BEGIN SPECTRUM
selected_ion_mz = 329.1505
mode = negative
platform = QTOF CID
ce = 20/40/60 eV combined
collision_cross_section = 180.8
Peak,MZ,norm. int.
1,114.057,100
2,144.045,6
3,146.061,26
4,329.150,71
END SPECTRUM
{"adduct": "[M-H]-", "formula": "C18H22N2O4", "fragments": "146.061 C9H8NO-, 144.045 C9H6NO-, 114.057 C5H8NO2-", "groups": "carboxylic acid, amide, lactam, benzene ring, pyrrolidine", "smiles": "O=C(O)C1CCCN1C(=O)CCCN1C(=O)CCc2ccccc21"}
